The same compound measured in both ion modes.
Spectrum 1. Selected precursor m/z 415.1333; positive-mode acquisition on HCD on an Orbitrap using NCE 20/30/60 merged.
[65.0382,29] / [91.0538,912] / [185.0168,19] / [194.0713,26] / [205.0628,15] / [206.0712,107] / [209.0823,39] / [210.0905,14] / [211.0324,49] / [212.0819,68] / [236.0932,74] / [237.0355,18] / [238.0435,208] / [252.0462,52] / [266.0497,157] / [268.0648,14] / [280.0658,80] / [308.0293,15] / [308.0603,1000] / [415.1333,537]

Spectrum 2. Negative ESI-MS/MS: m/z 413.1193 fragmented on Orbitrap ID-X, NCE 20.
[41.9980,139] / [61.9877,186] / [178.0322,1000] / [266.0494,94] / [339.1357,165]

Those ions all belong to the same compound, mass 414.1260 from 415.1333 as [M+H]+; 414.1266 from 413.1193 as [M-H]-.
- Which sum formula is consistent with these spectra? C22H18N6OS
- Main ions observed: from the [M+H]+ precursor, 308.0603 C15H10N5OS+; 280.0658 C14H10N5S+; 266.0497 C13H8N5S+; 236.0932 C13H10N5+; 91.0538 C7H7+
- Output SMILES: c1c(-c2ccccc2)nn2ccn3c(SCC(=O)NCc4ccccc4)nnc3c12
- Known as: N-BENZYL-2-[(9-PHENYLPYRAZOLO[1,5-A][1,2,4]TRIAZOLO[3,4-C]PYRAZIN-3-YL)SULFANYL]ACETAMIDE
